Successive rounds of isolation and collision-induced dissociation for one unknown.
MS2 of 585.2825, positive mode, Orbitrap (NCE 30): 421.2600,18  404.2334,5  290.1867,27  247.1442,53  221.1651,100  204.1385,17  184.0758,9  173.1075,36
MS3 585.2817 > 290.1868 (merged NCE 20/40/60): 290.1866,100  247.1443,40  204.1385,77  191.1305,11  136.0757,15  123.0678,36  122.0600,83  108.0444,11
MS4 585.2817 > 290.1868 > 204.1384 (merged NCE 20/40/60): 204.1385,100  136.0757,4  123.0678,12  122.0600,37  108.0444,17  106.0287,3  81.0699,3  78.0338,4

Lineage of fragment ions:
C32H37N6O5+ -(C16H13N3O3)-> C16H24N3O2+ -(C3H6N2O)-> C13H18NO+
{"adduct": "[M+H]+", "formula": "C32H36N6O5", "class": "Organic acids and derivatives > Carboxylic acids and derivatives > Amino acids, peptides, and analogues", "smiles": "O=C(NCC1(c2ccc(OC)cn2)CCCCC1)C(C)(Cc1c[nH]c2ccccc12)NC(=O)Nc1ccc([N+](=O)[O-])cc1"}
